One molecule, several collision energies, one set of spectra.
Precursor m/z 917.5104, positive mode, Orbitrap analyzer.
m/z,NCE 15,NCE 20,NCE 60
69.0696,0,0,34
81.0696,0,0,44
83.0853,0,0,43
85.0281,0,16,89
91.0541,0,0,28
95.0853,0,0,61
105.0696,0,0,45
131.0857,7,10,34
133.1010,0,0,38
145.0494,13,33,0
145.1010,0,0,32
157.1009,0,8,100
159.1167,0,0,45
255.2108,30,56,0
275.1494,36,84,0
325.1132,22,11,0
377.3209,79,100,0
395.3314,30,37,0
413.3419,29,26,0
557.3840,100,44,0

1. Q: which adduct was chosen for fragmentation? [M+H]+
2. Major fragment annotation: 557.3840 C34H53O6+, 325.1132 C12H21O10+, 275.1494 C13H23O6+, 145.0494 C6H9O4+, 85.0281 C4H5O2+, 83.0853 C6H11+, 81.0696 C6H9+, 69.0696 C5H9+
3. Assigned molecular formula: C46H76O18
4. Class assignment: Lipids and lipid-like molecules > Steroids and steroid derivatives > Steroidal glycosides
5. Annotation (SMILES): CC(C)=C(C)CC(OC1OC(CO)C(O)C(O)C1O)C(C)C1CCC2C3CC=C4CC(OC5OC(COC6OC(CO)C(O)C(O)C6O)C(O)C(O)C5O)CC(O)C4(C)C3CCC12C
6. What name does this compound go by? challenge-130
